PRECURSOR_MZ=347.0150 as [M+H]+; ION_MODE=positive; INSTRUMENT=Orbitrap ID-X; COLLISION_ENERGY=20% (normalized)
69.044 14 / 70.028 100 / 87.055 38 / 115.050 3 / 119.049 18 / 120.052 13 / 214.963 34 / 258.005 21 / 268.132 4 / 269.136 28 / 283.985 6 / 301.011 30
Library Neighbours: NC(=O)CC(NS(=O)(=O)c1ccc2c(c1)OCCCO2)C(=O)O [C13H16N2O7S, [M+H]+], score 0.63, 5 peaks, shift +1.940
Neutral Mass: 346.0093
Candidate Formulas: C11H6F3N4O4P (-0.4 ppm), C12H11FN2O5S2 (-4.7 ppm), C9H6F4N2O8 (+4.9 ppm); 74 CHNOPSFCl formulas within 5 ppm
Formula: C12H11FN2O5S2
Fragments: 301.011 C11H10FN2O3S2+; 258.005 C10H9FNO2S2+; 214.963 C8H4FO2S2+; 87.055 C3H7N2O+; 70.028 C3H4NO+
Rdbe: 8
